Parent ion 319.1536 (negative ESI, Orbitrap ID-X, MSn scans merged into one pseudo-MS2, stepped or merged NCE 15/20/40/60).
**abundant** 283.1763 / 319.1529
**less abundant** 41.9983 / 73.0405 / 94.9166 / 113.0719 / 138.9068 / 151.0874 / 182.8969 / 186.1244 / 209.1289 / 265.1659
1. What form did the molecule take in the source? [M+Cl]-
2. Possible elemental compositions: C8H25ClN8O (+0.8 ppm), C11H26F2N4S (-1.5 ppm), C13H24N4O3 (-2.3 ppm), C13H27ClF2N2 (+3.9 ppm)
3. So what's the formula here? C13H24N4O3
4. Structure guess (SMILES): C(=O)(NCC(N)=O)C(CC(C)C)NC(=O)C1CCCN1
5. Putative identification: Melanostatin
6. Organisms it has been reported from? Streptomyces clavifer
